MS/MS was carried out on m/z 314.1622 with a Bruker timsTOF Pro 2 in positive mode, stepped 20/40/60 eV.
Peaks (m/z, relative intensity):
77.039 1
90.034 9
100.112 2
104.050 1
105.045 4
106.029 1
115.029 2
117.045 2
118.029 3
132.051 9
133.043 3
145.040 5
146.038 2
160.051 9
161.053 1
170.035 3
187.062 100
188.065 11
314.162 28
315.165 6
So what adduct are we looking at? [M+H]+. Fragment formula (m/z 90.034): C6H4N+. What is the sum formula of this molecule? C16H19N5O2. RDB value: 10. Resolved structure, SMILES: c1ncnn1-c1ccc(NC(=O)C(=O)N(CC)CC(=C)C)cc1.
